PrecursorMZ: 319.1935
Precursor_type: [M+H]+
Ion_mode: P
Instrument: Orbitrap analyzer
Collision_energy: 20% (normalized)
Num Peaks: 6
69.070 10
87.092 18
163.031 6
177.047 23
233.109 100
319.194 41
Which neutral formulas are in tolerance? C19H27ClN2 (-0.2 ppm), C9H25ClF2N8 (+1.1 ppm), C14H24F2N4O2 (-1.6 ppm), C15H28FN2O2P (-3.2 ppm); 8 CHNOPSFCl formulas within 5 ppm. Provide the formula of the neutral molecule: C19H27ClN2. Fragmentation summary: 233.109 C15H18Cl+; 177.047 C11H10Cl+; 163.031 C10H8Cl+; 87.092 C4H11N2+; 69.070 C5H9+. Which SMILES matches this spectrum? CC1(C)CCC(CN2CCNCC2)=C(c2ccc(Cl)cc2)C1.
